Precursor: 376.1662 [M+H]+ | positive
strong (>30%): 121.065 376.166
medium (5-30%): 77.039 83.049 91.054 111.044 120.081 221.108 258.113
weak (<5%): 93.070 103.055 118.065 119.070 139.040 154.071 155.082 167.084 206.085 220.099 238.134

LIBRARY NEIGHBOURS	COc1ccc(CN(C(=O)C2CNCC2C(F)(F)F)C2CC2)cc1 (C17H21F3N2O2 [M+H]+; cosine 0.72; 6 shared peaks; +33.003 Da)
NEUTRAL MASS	375.1583
CANDIDATE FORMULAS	C13H30ClN3O5S (-1.5 ppm), C22H21N3O3 (+1.7 ppm), C20H18FN7 (-4.9 ppm), C14H28F3N3OS2 (-9.8 ppm); 87 CHNOPSFCl formulas within 10 ppm
FORMULA	C22H21N3O3
SMILES	O=C(O)C12CC(C(=O)NCc3cccc(Cn4cnc5ccccc54)c3)(C1)C2
INSTRUMENT	Bruker timsTOF Pro 2
COLLISION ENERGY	20/40/60 eV combined
CCS	195.3
